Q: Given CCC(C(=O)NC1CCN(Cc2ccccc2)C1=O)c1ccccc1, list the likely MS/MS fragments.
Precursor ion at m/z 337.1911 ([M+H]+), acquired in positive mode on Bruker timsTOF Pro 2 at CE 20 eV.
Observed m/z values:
91.055 / 103
119.086 / 163
120.083 / 49
174.092 / 28
175.099 / 37
191.119 / 1000
201.103 / 27
319.181 / 135
337.192 / 115
CCS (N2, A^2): 185.7
